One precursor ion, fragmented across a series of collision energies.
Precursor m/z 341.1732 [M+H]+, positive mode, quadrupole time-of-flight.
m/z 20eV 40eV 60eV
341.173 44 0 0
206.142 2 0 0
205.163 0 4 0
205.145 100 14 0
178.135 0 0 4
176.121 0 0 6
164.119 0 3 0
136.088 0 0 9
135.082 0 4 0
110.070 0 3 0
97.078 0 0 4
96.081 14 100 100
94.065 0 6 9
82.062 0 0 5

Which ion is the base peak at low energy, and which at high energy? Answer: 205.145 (C11H17N4+) and 96.081 (C6H10N+), respectively.
Q: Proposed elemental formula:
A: C17H20N6O2
Q: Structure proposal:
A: c1coc(-c2noc(CN3CCC(c4nnc5n4CCC5)CC3)n2)c1
